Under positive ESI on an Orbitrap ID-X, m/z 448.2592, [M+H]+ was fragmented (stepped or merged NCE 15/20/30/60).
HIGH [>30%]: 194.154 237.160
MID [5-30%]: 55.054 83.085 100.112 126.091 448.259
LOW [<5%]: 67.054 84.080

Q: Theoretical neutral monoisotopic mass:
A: 447.2522
Q: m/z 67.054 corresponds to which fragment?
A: C5H7+
Q: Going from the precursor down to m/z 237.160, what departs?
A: C14H13NO
Q: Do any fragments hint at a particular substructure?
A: 84.080 = tetrahydropyridinium (piperidine type)
Q: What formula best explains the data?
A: C27H33N3O3
Q: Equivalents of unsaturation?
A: 13
Q: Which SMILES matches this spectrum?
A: CC1CCN(C(=O)C2CCN(C(=O)Nc3cccc(-c4ccc5c(c4)CCO5)c3)CC2)CC1
